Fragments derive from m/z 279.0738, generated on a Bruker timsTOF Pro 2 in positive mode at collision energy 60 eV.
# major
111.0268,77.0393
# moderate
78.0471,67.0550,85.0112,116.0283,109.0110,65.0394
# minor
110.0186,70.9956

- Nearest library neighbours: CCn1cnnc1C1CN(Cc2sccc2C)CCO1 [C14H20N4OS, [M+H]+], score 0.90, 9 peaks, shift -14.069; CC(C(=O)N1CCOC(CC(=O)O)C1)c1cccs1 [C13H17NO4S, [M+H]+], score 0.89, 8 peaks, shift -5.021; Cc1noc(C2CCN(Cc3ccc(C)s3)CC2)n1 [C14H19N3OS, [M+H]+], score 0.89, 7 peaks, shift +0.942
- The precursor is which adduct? [M+H]+
- What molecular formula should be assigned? C12H14N4S2
- For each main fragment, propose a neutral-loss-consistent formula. 116.0283 C3H6N3S+; 111.0268 C6H7S+; 110.0186 C6H6S+; 109.0110 C6H5S+; 85.0112 C4H5S+
- Canonical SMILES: Cc1nnc(SCCC#N)n1CCc1cccs1
